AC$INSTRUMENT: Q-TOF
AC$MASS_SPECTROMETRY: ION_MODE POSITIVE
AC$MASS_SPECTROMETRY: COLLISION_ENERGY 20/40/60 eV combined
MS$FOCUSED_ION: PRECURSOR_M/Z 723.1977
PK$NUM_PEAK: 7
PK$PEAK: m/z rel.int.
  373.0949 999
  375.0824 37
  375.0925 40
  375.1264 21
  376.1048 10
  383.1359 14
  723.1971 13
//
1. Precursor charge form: [2M+Na]+
2. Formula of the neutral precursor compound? C15H18N4O4S
3. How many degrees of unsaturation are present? 9
